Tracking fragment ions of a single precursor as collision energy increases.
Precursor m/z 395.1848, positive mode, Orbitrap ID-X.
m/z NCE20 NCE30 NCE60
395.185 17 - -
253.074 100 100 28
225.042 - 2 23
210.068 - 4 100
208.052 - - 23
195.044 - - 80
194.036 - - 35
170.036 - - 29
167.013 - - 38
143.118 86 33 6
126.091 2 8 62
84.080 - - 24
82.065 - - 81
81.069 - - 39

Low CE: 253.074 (C12H14ClN2O2+) most intense. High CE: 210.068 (C11H13ClNO+) most intense.
ADDUCT: [M+H]+
FORMULA: C19H27ClN4O3
SMILES: COc1ccc(Cl)cc1N1CCC(NC(=O)N2CCC(CC(N)=O)CC2)C1
